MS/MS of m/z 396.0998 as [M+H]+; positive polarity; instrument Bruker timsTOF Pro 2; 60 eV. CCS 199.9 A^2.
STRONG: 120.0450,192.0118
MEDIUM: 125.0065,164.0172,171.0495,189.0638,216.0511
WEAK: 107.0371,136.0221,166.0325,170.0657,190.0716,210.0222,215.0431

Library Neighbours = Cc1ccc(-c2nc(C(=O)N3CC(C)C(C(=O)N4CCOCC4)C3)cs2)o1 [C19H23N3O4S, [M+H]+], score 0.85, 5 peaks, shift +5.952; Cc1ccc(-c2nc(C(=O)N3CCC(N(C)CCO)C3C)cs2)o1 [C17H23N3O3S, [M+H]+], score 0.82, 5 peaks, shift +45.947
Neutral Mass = 395.0915
Formula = C18H16F3N3O2S
Smiles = Cc1ccc(-c2nc(C(=O)Nc3ccc(N(C)C)cc3C(F)(F)F)cs2)o1
